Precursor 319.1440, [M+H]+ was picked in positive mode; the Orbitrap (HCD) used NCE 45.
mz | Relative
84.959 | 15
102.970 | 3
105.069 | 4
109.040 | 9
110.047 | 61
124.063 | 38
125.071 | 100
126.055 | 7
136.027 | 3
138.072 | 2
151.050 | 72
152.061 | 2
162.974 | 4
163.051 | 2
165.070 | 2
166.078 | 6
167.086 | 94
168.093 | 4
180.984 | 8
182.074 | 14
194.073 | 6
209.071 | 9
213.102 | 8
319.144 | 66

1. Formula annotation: C20H18N2O2
2. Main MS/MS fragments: 167.086 C13H11+, 151.050 C7H7N2O2+, 125.071 C6H9N2O+
3. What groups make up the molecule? amide, methoxy, benzene ring, pyridine
4. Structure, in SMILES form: COc1ccc(NC(=O)C(c2ccccc2)c2ccccc2)cn1
